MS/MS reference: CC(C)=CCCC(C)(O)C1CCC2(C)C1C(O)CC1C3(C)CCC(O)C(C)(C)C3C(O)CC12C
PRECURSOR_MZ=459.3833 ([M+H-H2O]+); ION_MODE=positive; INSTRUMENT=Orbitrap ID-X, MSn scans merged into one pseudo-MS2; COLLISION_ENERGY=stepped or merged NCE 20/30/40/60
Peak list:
187.148 (100) = C14H19+
203.180 (94) = C15H23+
81.070 (83) = C6H9+
207.175 (78) = C14H23O+
107.085 (75) = C8H11+
95.085 (71) = C7H11+
109.101 (64) = C8H13+
189.164 (62) = C14H21+
119.085 (61) = C9H11+
133.101 (48) = C10H13+
145.101 (48) = C11H13+
121.101 (43) = C9H13+
115.054 (42)
147.117 (41) = C11H15+
123.117 (37) = C9H15+
105.070 (34) = C8H9+
